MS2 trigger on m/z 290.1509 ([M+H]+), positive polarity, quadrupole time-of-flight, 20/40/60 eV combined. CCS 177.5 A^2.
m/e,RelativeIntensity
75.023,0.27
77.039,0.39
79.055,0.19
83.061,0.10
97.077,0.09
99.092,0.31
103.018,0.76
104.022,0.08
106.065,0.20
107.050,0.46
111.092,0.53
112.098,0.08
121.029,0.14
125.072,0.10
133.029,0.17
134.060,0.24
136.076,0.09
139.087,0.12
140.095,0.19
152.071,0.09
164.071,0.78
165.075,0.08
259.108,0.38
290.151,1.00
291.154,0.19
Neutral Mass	289.1426
Precursor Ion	C15H20N3O3+
Fragments	259.108 C14H15N2O3+; 164.071 C9H10NO2+; 111.092 C6H11N2+; 107.050 C7H7O+; 103.018 C7H3O+; 99.092 C5H11N2+; 77.039 C6H5+; 75.023 C6H3+
Neutral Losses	CH5N (methylamine) to 259.108
Diagnostic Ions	77.039 = phenyl
Formula	C15H19N3O3
Rdbe	8
Groups	amide; benzene ring
Smiles	CCCCc1noc(COc2ccc(C(=O)NC)cc2)n1
